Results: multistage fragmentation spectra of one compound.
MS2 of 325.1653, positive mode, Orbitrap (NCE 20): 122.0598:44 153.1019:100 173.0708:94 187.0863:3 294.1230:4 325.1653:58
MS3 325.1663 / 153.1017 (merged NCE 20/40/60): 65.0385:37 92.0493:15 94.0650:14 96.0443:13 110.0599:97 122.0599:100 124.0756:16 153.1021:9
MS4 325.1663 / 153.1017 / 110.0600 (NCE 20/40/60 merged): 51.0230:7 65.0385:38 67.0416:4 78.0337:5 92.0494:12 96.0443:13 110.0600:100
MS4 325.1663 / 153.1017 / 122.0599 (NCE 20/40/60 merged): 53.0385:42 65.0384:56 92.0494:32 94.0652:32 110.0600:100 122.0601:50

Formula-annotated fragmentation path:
C18H21N4O2+, minus C10H8N2O gives C8H13N2O+, minus C2H5N gives C6H8NO+
C18H21N4O2+, minus C10H8N2O gives C8H13N2O+, minus CH5N gives C7H8NO+
Q: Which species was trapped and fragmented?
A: [M+H]+
Q: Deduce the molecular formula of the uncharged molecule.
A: C18H20N4O2
Q: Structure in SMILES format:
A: COc1ncccc1CN(C)C(=O)CCc1nc2ccccc2[nH]1
Q: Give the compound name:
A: 3-(1H-1,3-BENZODIAZOL-2-YL)-N-[(2-METHOXYPYRIDIN-3-YL)METHYL]-N-METHYLPROPANAMIDE
